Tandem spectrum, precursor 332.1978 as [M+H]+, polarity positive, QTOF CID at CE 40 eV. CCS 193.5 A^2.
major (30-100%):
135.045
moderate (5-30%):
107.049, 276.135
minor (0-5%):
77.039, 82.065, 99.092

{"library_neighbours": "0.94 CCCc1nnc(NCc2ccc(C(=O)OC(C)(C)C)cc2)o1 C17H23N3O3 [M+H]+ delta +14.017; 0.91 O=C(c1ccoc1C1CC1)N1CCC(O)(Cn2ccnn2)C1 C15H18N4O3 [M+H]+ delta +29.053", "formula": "C18H25N3O3", "fragments": "276.135 C14H18N3O3+, 135.045 C8H7O2+, 107.049 C7H7O+", "smiles": "CC(C)(C)OC(=O)c1ccc(CNc2nnc(C(C)(C)C)o2)cc1"}
